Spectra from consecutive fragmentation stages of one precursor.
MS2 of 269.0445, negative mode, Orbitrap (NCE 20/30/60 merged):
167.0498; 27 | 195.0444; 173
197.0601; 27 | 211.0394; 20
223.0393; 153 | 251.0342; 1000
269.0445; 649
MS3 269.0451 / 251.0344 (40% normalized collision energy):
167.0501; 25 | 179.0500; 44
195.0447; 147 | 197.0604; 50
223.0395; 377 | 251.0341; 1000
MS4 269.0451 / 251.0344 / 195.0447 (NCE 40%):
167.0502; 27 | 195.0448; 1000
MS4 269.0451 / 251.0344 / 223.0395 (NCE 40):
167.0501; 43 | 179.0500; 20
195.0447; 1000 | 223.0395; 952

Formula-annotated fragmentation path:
C15H9O5-, minus H2O gives C15H7O4-, minus C2O2 gives C13H7O2-
C15H9O5-, minus H2O gives C15H7O4-, minus CO gives C14H7O3-
- How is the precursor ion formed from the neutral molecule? [M-H]-
- What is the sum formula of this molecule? C15H10O5
- State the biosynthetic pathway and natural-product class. Polyketides; Polycyclic aromatic polyketides
- Give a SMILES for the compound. O=C1c2ccccc2C(=O)c2c1cc(O)c(CO)c2O
- Library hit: Lucidin
